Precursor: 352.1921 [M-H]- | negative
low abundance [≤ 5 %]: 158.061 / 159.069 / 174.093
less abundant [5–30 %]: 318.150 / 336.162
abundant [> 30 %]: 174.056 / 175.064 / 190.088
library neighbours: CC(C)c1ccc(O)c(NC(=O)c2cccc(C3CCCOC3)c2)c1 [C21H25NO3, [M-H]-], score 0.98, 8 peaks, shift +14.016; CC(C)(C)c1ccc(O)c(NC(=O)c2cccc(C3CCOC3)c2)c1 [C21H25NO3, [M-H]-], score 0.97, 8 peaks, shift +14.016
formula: C22H27NO3
fragments: 336.162 C21H22NO3-; 318.150 C21H20NO2-; 190.088 C11H12NO2-; 175.064 C10H9NO2-; 174.056 C10H8NO2-
rdbe: 10
smiles: c1ccc(C2CCCOC2)cc1C(=O)Nc1cc(C(C)(C)C)ccc1O
instrument: Bruker timsTOF Pro 2
collision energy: 60 eV
ccs: 201.4
